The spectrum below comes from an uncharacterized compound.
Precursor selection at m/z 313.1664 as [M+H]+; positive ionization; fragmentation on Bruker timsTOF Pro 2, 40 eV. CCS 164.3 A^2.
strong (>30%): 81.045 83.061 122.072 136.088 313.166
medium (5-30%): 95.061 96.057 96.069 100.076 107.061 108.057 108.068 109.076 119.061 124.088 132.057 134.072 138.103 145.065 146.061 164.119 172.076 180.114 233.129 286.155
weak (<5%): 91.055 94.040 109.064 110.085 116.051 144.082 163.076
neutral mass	312.1586
precursor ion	C17H21N4O2+
formula	C17H20N4O2
groups	alcohol; tertiary amine; nitrile; benzene ring; imidazole
smiles	N#CCc1ccc(OCC(O)CN2CCn3cncc3C2)cc1
